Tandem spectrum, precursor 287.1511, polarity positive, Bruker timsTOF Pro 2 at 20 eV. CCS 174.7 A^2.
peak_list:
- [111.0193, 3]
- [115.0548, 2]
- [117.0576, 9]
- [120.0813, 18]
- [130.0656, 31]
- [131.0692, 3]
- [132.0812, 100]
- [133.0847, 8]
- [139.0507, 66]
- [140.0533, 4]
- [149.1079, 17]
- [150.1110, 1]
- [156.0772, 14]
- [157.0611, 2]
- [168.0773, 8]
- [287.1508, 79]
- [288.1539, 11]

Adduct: [M+H]+. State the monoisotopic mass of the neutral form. 286.1430. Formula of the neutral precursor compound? C15H18N4O2. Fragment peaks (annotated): 139.0507 C6H7N2O2+; 132.0812 C9H10N+; 130.0656 C9H8N+. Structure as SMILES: CCOc1cc(C(=O)NCC2CC2c2cccnc2)n[nH]1.
